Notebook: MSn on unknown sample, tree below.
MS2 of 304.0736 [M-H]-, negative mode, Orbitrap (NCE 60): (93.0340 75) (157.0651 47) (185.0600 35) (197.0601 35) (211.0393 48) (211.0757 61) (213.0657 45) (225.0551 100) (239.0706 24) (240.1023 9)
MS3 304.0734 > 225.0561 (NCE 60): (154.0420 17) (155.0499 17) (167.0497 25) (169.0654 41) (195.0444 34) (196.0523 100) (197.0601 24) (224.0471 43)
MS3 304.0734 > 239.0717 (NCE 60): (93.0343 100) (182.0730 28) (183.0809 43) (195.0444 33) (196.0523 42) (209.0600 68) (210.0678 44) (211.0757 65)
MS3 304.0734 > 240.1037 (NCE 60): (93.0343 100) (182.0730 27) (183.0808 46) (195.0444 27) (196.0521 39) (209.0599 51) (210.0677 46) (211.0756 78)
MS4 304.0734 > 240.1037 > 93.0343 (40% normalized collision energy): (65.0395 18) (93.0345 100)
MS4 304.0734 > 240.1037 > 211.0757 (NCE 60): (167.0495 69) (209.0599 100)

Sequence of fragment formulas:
C16H15ClNO3- -(C2H6ClN)-> C14H9O3-
C16H15ClNO3- -(CH4ClN)-> C15H11O3-
C16H15ClNO3- -(CHClO)-> C15H14NO2- -(C9H9NO)-> C6H5O-
C16H15ClNO3- -(CHClO)-> C15H14NO2- -(CH3N)-> C14H11O2-
1. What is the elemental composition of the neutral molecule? C16H16ClNO3
2. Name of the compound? fenoldopam
3. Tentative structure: Oc1ccc(C2CNCCc3c2cc(O)c(O)c3Cl)cc1
